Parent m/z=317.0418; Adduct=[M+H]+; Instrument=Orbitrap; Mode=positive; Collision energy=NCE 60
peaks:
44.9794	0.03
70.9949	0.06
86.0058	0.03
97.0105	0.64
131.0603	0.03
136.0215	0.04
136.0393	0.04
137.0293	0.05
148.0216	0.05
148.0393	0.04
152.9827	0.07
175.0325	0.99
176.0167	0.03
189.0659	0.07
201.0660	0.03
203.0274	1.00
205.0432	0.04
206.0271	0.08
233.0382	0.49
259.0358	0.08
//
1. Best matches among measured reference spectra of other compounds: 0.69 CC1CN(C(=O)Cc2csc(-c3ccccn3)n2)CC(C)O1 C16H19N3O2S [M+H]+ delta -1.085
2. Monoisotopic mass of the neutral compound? 316.0340
3. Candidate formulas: C13H6F2N6S (+0.8 ppm), C15H12N2O2S2 (+1.6 ppm), C14H17ClO2S2 (-4.2 ppm), C12H11ClF2N4S (-5.0 ppm); 47 CHNOPSFCl formulas within 5 ppm
4. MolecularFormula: C15H12N2O2S2
5. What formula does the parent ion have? C15H13N2O2S2+
6. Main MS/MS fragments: 203.0274 C10H7N2OS+, 175.0325 C9H7N2S+, 97.0105 C5H5S+
7. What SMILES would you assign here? c1cc(Cc2csc(Nc3ccc4c(c3)OCO4)n2)cs1
